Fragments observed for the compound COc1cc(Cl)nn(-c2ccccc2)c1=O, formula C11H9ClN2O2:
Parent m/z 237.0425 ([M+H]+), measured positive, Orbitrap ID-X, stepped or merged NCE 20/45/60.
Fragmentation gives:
mz_values = { 65.0383,68.0129,77.0384,78.9943,91.0414,95.0489,118.0053,119.0365,130.0525,131.0603,134.0600,158.0474,169.0397,201.0659,237.0425 };
intensity_values = { 8,14,4,3,3,12,3,10,3,3,3,13,4,3,100 };
ann = ["","","C6H5+","","","","","","","","","C9H6N2O+","C10H5N2O+","C11H9N2O2+","C11H10ClN2O2+"]
